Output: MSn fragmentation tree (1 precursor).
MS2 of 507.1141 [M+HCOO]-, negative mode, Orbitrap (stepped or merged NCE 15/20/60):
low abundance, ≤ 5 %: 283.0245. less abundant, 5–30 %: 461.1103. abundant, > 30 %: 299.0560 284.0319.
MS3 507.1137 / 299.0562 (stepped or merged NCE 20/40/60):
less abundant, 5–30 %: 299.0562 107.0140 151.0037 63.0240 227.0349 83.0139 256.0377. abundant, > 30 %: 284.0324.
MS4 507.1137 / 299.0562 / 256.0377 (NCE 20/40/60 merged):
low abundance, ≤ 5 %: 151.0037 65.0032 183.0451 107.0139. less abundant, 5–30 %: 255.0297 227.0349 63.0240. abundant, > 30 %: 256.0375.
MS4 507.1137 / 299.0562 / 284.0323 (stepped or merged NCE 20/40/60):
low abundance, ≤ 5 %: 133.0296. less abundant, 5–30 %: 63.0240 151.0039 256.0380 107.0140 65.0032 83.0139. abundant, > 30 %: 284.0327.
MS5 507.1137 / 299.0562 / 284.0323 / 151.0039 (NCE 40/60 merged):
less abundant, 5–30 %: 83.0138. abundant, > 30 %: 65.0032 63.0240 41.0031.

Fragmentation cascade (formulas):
C23H23O13-, minus C7H12O7 gives C16H11O6-, minus C2H3O gives C14H8O5-
C23H23O13-, minus C7H12O7 gives C16H11O6-, minus CH3 gives C15H8O6-
{"formula": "C22H22O11", "np_class": "Shikimates and Phenylpropanoids; Flavonoids; Flavones", "smiles": "COc1ccc(-c2cc(=O)c3c(O)cc(OC4OC(CO)C(O)C(O)C4O)cc3o2)cc1O", "reported_from": "Ferulopsis hystrix, Galium verum, Galium mollugo and 1 more"}
